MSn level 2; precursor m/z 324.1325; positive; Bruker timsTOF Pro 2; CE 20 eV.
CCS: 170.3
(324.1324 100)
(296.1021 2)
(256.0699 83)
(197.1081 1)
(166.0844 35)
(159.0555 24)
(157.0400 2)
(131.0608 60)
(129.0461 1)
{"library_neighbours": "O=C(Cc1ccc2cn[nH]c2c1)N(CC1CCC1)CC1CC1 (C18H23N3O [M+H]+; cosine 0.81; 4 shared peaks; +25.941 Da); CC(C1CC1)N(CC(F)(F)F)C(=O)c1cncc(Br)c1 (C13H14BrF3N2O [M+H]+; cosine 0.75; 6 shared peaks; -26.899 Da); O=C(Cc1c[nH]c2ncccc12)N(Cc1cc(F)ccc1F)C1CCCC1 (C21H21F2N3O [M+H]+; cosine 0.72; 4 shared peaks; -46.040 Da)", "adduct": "[M+H]+", "formula": "C16H16F3N3O", "fragments": "256.0699 C11H9F3N3O+, 166.0844 C7H11F3N+, 159.0555 C9H7N2O+, 131.0608 C8H7N2+", "name": "N-(1-cyclopropylethyl)-N-(2,2,2-trifluoroethyl)quinoxaline-2-carboxamide", "smiles": "CC(C1CC1)N(CC(F)(F)F)C(=O)c1cnc2ccccc2n1"}
